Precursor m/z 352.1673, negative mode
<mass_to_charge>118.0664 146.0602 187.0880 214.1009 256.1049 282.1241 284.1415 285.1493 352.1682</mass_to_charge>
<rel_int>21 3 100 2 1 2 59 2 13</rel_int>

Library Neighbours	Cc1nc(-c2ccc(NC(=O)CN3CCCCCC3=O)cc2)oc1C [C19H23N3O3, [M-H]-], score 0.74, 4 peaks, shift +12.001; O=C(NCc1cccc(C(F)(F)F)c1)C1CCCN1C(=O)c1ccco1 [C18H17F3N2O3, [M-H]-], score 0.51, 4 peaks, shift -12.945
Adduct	[M-H]-
Candidate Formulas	C20H23N3O3 (+1.8 ppm), C17H27ClF3NO (+3.5 ppm), C18H20FN7 (-5.2 ppm), C13H28FN5OS2 (+7.5 ppm); 48 CHNOPSFCl formulas within 10 ppm
Formula	C20H23N3O3
Precursor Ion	C20H22N3O3-
Smiles	Cc1nc(-c2ccc(NC(=O)C3CCCN3C(=O)C3CC3)cc2)oc1C
Name	1-cyclopropanecarbonyl-N-[4-(4,5-dimethyl-1,3-oxazol-2-yl)phenyl]pyrrolidine-2-carboxamide
Instrument	Bruker timsTOF Pro 2
Collision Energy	40 eV
Ccs	199.3
